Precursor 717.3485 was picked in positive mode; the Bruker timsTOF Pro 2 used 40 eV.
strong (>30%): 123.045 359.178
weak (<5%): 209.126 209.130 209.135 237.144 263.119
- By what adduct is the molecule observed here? [2M+H]+
- Which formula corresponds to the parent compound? C20H23FN2O3
- Propose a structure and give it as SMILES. Cc1cc(C(=O)N2CCN(C(=O)C(C)c3ccccc3F)CC2)c(C)o1
- Common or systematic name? 1-[4-(2,5-dimethylfuran-3-carbonyl)piperazin-1-yl]-2-(2-fluorophenyl)propan-1-one
